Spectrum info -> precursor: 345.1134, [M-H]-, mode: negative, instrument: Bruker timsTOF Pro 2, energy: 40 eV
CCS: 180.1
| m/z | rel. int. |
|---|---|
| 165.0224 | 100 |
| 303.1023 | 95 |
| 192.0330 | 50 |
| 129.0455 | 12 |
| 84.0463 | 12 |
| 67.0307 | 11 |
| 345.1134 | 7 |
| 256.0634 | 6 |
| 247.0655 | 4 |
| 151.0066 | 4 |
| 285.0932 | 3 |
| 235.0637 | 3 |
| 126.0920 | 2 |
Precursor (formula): C17H18ClN4O2-. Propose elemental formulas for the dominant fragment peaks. 303.1023 C15H16ClN4O-, 256.0634 C14H11ClN3-, 247.0655 C13H12ClN2O-, 192.0330 C9H7ClN3-, 84.0463 C4H6NO-, 67.0307 C3H3N2-. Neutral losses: C2H2O (ketene) to 303.1023. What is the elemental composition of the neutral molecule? C17H19ClN4O2. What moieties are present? amide; benzene ring; piperidine; pyrazole; aryl chloride. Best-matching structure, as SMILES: CC(=O)N1CCCC(C(=O)Nc2cccc(Cl)c2-n2cccn2)C1.
